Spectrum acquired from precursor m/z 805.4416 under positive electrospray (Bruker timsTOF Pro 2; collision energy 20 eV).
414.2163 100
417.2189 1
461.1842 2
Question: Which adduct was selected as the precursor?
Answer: [2M+Na]+
Question: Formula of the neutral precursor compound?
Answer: C24H29N3O2
Question: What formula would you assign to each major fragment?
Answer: 414.2163 C24H29N3NaO2+
